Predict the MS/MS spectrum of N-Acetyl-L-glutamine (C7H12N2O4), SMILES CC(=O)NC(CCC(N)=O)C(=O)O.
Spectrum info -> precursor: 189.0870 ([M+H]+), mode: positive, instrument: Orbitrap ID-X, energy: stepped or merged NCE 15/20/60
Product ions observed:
faint [up to 5%]: m/z 143.081 [C6H11N2O2+] 129.065 [C5H9N2O2+]
moderate [5 to 30%]: m/z 172.060 [C7H10NO4+] 147.076 [C5H11N2O3+] 56.049 [C3H6N+] 43.018 [C2H3O+]
intense [over 30%]: m/z 130.049 [C5H8NO3+] 84.044 [C4H6NO+]
